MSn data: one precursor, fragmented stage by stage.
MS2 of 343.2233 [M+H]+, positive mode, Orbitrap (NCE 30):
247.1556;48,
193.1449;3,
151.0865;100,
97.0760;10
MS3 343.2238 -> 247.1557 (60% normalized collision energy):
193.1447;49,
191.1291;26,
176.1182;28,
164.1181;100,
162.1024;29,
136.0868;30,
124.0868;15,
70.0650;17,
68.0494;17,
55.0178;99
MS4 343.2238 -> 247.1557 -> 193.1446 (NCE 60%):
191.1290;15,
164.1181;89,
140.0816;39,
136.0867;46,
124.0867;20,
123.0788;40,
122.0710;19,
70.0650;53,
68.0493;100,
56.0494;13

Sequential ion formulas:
C18H27N6O+ -(C5H8N2)-> C13H19N4O+ -(C3H2O)-> C10H17N4+
Provide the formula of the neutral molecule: C18H26N6O
What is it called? 1-[3-(5-CYCLOPROPYL-4H-1,2,4-TRIAZOL-3-YL)PIPERIDIN-1-YL]-3-(3,5-DIMETHYL-1H-PYRAZOL-1-YL)PROPAN-1-ONE
Any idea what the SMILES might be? Cc1cc(C)n(CCC(=O)N2CCCC(c3n[nH]c(C4CC4)n3)C2)n1
